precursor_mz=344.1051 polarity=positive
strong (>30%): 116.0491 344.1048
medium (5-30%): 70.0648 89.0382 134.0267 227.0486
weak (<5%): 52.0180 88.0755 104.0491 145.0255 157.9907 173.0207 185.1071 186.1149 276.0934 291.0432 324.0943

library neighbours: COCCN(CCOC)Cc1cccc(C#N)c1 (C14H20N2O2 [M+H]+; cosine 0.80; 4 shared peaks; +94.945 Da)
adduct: [M+H]+
formula: C17H17N3O3S
fragments: 227.0486 C9H11N2O3S+, 134.0267 C4H8NO2S+, 116.0491 C8H6N+, 104.0491 C7H6N+, 89.0382 C7H5+, 70.0648 C4H8N+
class: Pyridines and derivatives / Pyridinesulfonamides
smiles: N#Cc1cccc(Cn2cc(S(=O)(=O)N3CCCC3)ccc2=O)c1
name: 3-{[2-OXO-5-(PYRROLIDINE-1-SULFONYL)-1,2-DIHYDROPYRIDIN-1-YL]METHYL}BENZONITRILE
instrument: Orbitrap ID-X
collision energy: stepped or merged NCE 20/30/60
